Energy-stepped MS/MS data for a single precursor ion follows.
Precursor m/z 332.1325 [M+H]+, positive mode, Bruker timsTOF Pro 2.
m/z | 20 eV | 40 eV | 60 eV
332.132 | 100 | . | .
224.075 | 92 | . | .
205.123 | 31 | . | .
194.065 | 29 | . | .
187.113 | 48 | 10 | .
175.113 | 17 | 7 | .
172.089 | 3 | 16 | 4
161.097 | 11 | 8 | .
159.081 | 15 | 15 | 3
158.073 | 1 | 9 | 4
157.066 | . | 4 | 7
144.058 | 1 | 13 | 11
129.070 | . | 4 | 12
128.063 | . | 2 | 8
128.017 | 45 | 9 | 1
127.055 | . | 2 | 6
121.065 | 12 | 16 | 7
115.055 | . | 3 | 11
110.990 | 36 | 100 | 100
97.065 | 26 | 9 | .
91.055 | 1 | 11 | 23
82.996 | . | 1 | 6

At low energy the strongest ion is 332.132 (C18H22NO3S+), but at high energy 110.990 (C5H3OS+) outgrows it.
1. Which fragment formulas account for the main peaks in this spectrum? 224.075 C11H14NO2S+; 205.123 C13H17O2+; 194.065 C10H12NOS+; 187.113 C13H15O+; 175.113 C12H15O+; 172.089 C12H12O+; 161.097 C11H13O+; 159.081 C11H11O+
2. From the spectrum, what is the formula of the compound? C18H21NO3S
3. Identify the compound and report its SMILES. COc1ccccc1C1(CNC(=O)c2cccs2)CCOCC1
4. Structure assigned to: N-{[4-(2-methoxyphenyl)oxan-4-yl]methyl}thiophene-2-carboxamide
